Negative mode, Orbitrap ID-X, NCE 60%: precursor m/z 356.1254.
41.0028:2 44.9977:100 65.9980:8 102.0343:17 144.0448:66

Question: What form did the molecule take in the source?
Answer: [M+HCOO]-
Question: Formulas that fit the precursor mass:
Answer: C17H17N3O3 (+0.7 ppm), C9H21N5O5S (+2.8 ppm), C12H18ClN7O (+3.4 ppm); 19 CHNOPSFCl formulas within 5 ppm
Question: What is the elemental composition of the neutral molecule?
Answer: C17H17N3O3
Question: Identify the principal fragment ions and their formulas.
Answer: 144.0448 C9H6NO-; 65.9980 C3NO-
Question: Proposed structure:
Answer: Cc1noc(C)c1CC(=O)NCc1cc(-c2ccccc2)on1
